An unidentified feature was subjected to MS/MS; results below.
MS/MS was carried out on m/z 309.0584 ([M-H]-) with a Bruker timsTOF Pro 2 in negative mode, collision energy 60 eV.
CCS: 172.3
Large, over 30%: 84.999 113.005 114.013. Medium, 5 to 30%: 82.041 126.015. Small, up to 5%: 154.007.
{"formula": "C13H15ClN4OS", "groups": "amide; thioether; benzene ring; aryl chloride", "smiles": "Cc1cc(C)c(NC(=O)CSc2nnc(C)[nH]2)c(Cl)c1"}
